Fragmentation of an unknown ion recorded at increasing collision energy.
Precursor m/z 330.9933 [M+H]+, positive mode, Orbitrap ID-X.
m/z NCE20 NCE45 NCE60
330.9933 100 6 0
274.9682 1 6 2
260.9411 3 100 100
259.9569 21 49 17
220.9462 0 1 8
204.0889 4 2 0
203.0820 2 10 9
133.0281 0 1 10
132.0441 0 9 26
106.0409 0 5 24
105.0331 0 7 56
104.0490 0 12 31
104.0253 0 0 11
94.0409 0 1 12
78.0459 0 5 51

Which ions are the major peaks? 203.0820 C11H11N2O2+; 106.0409 C7H6O+; 105.0331 C7H5O+; 104.0253 C7H4O+; 78.0459 C6H6+. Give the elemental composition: C11H11IN2O2. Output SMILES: CCc1nnc(-c2ccc(OC)c(I)c2)o1.
